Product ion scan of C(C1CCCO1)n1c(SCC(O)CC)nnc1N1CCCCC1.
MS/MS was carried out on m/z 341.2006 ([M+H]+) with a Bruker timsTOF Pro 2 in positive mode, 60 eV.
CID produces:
- above 30% of base peak: 185.0870	129.0241	183.0712
- 5-30%: 111.0925	155.0396	110.0850	84.0816	109.0769	269.1431	117.0233
Collision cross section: 182.1
